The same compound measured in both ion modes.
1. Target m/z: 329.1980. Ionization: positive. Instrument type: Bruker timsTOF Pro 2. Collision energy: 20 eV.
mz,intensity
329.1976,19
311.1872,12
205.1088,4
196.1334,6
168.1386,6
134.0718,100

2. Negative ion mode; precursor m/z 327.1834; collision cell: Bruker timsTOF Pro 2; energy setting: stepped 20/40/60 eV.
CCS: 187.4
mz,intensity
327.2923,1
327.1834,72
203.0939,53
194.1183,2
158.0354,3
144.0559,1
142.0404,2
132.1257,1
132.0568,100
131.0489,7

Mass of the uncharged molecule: 328.1907 from 329.1980 as [M+H]+; 328.1907 from 327.1834 as [M-H]-.
formula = C18H24N4O2
fragments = from the [M-H]- precursor, 203.0939 C10H11N4O-; 132.0568 C7H6N3-
smiles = CC(NC(=O)CC1CCCCC1)C(=O)Nc1cccc2[nH]cnc12
